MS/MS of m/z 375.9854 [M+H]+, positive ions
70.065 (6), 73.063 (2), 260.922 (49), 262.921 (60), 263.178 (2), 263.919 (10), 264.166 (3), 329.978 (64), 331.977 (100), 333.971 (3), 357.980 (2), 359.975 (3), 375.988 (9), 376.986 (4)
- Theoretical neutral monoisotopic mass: 374.9776
- What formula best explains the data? C13H14BrNO5S
- Which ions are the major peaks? 260.922 C8H6BrO3S+; 70.065 C4H8N+
- Indicative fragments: 70.065 = pyrrolinium (proline/pyrrolidine immonium)
- Predicted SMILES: O=S(C)(=O)c1cc(C(=O)N2CCCC2C(=O)O)ccc1Br
- What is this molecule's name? (2R)-1-(4-bromo-3-methanesulfonylbenzoyl)pyrrolidine-2-carboxylic acid
- Instrument: Bruker timsTOF Pro 2
- Which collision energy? 20 eV
- Collision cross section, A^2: 175.7
